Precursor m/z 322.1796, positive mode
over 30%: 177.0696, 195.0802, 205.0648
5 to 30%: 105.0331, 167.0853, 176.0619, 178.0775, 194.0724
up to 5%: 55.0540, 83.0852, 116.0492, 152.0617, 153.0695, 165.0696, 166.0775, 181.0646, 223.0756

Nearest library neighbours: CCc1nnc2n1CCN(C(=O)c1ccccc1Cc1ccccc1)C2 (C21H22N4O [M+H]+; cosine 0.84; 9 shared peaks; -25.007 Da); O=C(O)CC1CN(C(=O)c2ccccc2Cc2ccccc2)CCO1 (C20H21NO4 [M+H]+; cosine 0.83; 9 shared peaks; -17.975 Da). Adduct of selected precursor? [M+H]+. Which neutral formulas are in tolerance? C21H23NO2 (-1.7 ppm), C12H25FN5O2P (-2.1 ppm), C13H25ClFN5O (-2.6 ppm), C14H20FN7O (+3.1 ppm), C15H29Cl2N3 (-4.8 ppm); 14 CHNOPSFCl formulas within 5 ppm. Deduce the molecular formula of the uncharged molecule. C21H23NO2. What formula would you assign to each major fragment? 205.0648 C15H9O+; 195.0802 C14H11O+; 194.0724 C14H10O+; 178.0775 C14H10+; 177.0696 C14H9+; 176.0619 C14H8+; 167.0853 C13H11+; 105.0331 C7H5O+. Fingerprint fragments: 105.0331 = benzoyl. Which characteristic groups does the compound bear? lactam, alcohol, benzene ring. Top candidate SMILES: O=C1c2ccccc2C(O)(Cc2ccccc2)N1C1CCCCC1. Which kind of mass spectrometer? Orbitrap ID-X. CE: NCE 60.
